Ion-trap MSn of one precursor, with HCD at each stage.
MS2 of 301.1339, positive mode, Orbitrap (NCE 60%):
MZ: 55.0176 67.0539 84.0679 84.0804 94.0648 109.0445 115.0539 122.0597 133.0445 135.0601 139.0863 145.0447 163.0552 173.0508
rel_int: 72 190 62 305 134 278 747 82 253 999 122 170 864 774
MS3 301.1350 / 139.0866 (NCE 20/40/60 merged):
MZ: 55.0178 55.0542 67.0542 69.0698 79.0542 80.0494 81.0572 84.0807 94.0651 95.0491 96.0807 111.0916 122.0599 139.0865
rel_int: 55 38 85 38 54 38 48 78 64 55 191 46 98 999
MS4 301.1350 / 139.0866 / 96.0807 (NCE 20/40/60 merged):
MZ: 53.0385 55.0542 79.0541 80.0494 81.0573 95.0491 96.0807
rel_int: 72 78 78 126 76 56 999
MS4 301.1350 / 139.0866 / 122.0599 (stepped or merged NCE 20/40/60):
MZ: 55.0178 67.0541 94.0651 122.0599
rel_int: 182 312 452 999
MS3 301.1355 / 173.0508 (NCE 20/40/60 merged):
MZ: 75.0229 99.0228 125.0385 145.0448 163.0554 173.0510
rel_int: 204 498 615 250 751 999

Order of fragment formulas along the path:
C17H18FN2O2+, minus C10H7FO gives C7H11N2O+, minus CHNO gives C6H10N+
C17H18FN2O2+, minus C10H7FO gives C7H11N2O+, minus H3N gives C7H8NO+
1. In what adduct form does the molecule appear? [M+H]+
2. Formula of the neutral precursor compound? C17H17FN2O2
3. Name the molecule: 2-(4-fluorophenyl)-N-(4,5,6,7-tetrahydro-1,2-benzoxazol-3-yl)cyclopropane-1-carboxamide
4. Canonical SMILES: c1(F)ccc(C2CC2C(=O)Nc2noc3c2CCCC3)cc1
